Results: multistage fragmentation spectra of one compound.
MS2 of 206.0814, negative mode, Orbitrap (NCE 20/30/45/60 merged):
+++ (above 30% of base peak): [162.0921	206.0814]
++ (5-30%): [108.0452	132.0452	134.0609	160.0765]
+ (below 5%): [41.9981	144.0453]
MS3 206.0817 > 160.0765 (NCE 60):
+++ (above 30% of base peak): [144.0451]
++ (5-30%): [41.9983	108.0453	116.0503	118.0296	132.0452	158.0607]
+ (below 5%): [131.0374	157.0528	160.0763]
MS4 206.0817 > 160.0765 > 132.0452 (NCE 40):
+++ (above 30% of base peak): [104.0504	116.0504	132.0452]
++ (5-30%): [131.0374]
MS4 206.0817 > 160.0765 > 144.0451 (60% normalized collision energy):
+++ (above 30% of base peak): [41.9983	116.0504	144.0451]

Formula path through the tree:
C11H12NO3- -(CH2O2)-> C10H10NO- -(C2H4)-> C8H6NO-
C11H12NO3- -(CH2O2)-> C10H10NO- -(CH4)-> C9H6NO-
{"adduct": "[M-H]-", "formula": "C11H13NO3", "smiles": "O=C(O)c1cc2c([nH]c1=O)CCCCC2"}
